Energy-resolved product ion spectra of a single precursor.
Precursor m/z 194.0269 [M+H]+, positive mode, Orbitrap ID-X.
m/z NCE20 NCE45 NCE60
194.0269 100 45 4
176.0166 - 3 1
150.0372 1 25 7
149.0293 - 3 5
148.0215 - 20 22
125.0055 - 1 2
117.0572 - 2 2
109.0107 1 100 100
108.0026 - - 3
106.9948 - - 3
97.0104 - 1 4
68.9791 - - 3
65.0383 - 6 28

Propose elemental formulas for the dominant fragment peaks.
150.0372 C8H8NS+, 148.0215 C8H6NS+
Neutral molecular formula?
C9H7NO2S
Propose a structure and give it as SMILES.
Cc1nc2ccc(C(=O)O)cc2s1
